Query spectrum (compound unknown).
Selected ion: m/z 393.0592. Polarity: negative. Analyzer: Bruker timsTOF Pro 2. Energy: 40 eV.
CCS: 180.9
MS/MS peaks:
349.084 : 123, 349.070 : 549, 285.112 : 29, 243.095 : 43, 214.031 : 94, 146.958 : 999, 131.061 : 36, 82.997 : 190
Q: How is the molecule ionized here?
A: [M-H]-
Q: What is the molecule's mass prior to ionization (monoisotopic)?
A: 394.0657
Q: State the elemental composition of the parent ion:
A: C17H17N2O5S2-
Q: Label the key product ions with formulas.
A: 349.070 C16H17N2O3S2-, 146.958 C4H3O2S2-, 131.061 C8H7N2-
Q: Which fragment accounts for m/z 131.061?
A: C8H7N2-
Q: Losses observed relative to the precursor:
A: CO2 (carbon dioxide) to 349.070
Q: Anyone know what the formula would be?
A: C17H18N2O5S2
Q: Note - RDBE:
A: 10
Q: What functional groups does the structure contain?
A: carboxylic acid; amide; aniline nitrogen; sulfonamide; benzene ring; pyrrolidine; thiophene
Q: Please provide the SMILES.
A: Cc1cccc(C(=O)N2CCCC2)c1NS(=O)(=O)c1csc(C(=O)O)c1
Q: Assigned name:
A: 4-{[2-methyl-6-(pyrrolidine-1-carbonyl)phenyl]sulfamoyl}thiophene-2-carboxylic acid
